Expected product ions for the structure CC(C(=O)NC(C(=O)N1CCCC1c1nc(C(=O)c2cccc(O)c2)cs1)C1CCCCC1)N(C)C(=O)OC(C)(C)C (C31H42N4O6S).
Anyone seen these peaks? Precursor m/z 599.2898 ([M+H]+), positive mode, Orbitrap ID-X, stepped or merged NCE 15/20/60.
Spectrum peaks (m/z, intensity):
mz:58.0649 ab:19 = C3H8N+
mz:70.0649 ab:90 = C4H8N+
mz:95.0853 ab:5 = C7H11+
mz:111.9850 ab:7 = C4H2NOS+
mz:112.1119 ab:19 = C7H14N+
mz:129.9956 ab:36
mz:206.0274 ab:22 = C10H8NO2S+
mz:275.0853 ab:100
